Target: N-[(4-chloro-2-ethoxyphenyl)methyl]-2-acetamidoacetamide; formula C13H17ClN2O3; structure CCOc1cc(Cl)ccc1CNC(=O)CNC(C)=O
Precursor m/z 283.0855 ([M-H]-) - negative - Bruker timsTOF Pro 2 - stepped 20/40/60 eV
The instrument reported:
(255.055) 60 C11H12ClN2O3-
(241.074) 12 C11H14ClN2O2-
(213.044) 47 C9H10ClN2O2-
(156.022) 15 C7H7ClNO-
(126.995) 14 C6H4ClO-
(115.052) 100 C4H7N2O2-
(97.040) 8 C4H5N2O-
(73.040) 33 C2H5N2O-
